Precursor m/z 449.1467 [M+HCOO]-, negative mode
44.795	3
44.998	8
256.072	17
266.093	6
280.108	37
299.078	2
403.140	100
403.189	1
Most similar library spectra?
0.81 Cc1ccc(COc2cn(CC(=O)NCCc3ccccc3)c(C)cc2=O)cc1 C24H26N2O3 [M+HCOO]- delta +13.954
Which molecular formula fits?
C22H20N4O4
Annotated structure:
O=C(Cn1c(=O)n(CCc2ccccc2)c(=O)c2ncccc21)NCc1ccco1
Which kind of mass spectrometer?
Orbitrap ID-X
Collision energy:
20% (normalized)
